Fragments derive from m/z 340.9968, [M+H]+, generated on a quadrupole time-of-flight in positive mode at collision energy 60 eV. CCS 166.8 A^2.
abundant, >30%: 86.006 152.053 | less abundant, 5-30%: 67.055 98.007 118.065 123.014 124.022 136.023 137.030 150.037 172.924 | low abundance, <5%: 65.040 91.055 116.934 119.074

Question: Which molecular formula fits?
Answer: C13H13BrN2O2S
Question: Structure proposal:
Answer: O=C(NC1(c2nccs2)CCCC1)c1ccc(Br)o1
